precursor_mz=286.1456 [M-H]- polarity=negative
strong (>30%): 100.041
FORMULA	C17H21NO3
PRECURSOR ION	C17H20NO3-
FRAGMENTS	100.041 C4H6NO2-
SMILES	c1ccc2c(c1)C(C(=O)NC1(C(=O)O)CC1)CCC2(C)C
INSTRUMENT	Bruker timsTOF Pro 2
COLLISION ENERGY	60 eV
CCS	176.2
